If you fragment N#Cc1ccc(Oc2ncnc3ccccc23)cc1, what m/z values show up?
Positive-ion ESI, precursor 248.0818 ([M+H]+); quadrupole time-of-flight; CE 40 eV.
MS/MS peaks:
65.039,12 77.039,3 92.050,100 102.034,30 120.045,58 129.045,18 147.055,7 248.082,11
